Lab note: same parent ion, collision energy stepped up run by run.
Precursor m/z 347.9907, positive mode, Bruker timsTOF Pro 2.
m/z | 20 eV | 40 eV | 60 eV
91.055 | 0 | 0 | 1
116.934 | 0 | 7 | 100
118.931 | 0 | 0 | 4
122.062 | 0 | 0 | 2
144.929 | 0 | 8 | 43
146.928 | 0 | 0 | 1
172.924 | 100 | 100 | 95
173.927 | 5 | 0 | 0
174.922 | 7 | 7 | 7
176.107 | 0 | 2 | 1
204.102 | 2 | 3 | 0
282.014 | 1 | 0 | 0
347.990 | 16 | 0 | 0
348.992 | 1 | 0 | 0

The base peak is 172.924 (C5H2BrO2+) when the collision energy is low and 116.934 (C3H2Br+) when it is high.
1. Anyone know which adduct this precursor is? [M+H]+
2. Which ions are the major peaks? 172.924 C5H2BrO2+, 144.929 C4H2BrO+, 116.934 C3H2Br+
3. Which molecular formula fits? C12H14BrNO4S
4. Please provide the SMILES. C=CCN(C(=O)c1coc(Br)c1)C1CCS(=O)(=O)C1
